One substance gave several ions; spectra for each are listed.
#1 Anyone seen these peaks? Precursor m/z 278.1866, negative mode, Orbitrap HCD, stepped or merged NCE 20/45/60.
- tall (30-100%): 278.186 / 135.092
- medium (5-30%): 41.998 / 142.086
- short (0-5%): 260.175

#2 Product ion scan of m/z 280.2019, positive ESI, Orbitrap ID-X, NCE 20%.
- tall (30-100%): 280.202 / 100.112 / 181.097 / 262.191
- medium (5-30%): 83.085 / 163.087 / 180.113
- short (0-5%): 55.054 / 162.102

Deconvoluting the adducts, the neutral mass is 279.1939 from 278.1866 as [M-H]-; 279.1946 from 280.2019 as [M+H]+.
Formula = C15H25N3O2
Fragments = from the [M-H]- precursor, 142.086 C7H12NO2-; 135.092 C8H11N2-; 41.998 CNO-
Smiles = CCC(C)C(CO)NC(=O)c1n[nH]c2c1CCCCC2
